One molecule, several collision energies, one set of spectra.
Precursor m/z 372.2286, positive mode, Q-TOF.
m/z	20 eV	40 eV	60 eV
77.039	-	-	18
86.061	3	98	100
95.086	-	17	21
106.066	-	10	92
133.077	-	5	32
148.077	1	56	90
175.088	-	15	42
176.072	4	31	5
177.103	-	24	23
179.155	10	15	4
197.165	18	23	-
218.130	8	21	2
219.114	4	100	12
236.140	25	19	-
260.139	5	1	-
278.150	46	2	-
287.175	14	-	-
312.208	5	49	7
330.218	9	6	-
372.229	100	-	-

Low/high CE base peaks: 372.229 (C21H30N3O3+) / 86.061 (C4H8NO+).
Adduct	[M+H]+
Fragments	312.208 C19H26N3O+, 287.175 C17H23N2O2+, 278.150 C14H20N3O3+, 219.114 C12H15N2O2+, 218.130 C12H16N3O+, 197.165 C11H21N2O+, 179.155 C11H19N2+, 177.103 C10H13N2O+
Formula	C21H29N3O3
Smiles	CC(=O)Nc1cccc(CC(=O)N2CCN(C(C)=O)C3(CCCCC3)C2)c1
